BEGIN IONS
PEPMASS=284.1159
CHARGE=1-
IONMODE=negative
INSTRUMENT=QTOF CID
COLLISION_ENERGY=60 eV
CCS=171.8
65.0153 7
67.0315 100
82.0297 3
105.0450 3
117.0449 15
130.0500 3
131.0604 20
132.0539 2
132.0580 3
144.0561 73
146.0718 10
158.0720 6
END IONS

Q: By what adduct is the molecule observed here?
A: [M-H]-
Q: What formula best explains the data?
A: C14H15N5O2
Q: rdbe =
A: 10
Q: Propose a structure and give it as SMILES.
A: O=C1CCC(C(=O)NCc2ccnc(-n3cccn3)c2)N1
